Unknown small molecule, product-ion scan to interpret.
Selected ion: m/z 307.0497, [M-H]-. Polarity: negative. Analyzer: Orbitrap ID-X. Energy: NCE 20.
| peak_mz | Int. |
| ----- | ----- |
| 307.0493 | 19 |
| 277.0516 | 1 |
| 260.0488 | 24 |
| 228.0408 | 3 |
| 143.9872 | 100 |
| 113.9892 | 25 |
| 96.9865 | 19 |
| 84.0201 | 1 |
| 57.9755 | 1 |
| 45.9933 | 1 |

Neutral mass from [M-H]-: 307.0497 + 1.0073 = 308.0570 Da.
39 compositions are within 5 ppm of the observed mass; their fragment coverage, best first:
C7H12F4N4O3S +1.1 ppm, 100%
C12H12N4O4S -3.1 ppm, 100%
C10H11F3N4O2S +4.9 ppm, 86%
C11H15F2N2O2PS +3.2 ppm, 85%
Tied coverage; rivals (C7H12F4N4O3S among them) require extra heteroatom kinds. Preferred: C12H12N4O4S, -3.1 ppm, RDBE 9.
Can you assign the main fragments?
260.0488 C12H10N3O2S-, loss of HNO2
143.9872 C3H2N3O2S-, loss of C9H9NO2
113.9892 C3H2N2OS-, loss of C9H9N2O3
96.9865 C3HN2S-, loss of C9H10N2O4
Parts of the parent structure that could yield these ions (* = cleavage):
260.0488 *c1cnc(NC(=O)NCc2ccc(OC)cc2)s1
143.9872 *Nc1ncc([N+](=O)[O-])s1
113.9892 *c1ncc([N+](*)=O)s1
96.9865 *Nc1ncc(*)s1
Identification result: AR-A014418 (C12H12N4O4S) with SMILES COc1ccc(CNC(=O)Nc2ncc([N+](=O)[O-])s2)cc1.
